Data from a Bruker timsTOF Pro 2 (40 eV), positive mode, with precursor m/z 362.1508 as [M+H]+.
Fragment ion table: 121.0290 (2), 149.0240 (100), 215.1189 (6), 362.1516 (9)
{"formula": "C21H19N3O3", "fragments": "149.0240 C8H5O3+", "groups": "amide; benzene ring; pyrazole", "smiles": "O1COc2cccc(C(=O)Nc3c(C)c(C4CC4)nn3-c3ccccc3)c21"}
